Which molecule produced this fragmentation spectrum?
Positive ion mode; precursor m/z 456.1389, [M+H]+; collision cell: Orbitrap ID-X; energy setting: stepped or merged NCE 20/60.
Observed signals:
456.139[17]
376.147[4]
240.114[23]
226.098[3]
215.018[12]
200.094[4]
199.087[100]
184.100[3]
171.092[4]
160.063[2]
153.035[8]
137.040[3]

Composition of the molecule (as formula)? C23H22FN3O4S
Which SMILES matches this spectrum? Cc1c(C(=O)N2CCOc3ccc(-c4ccc(N)nc4)cc3C2)ccc(S(C)(=O)=O)c1F
